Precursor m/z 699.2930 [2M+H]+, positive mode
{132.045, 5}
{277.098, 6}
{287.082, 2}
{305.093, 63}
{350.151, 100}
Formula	C20H19N3O3
Smiles	CN(C)C(=O)c1cccc(NC(=O)Cn2ccc(=O)c3ccccc32)c1
Instrument	Bruker timsTOF Pro 2
Collision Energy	60 eV
Ccs	247.2
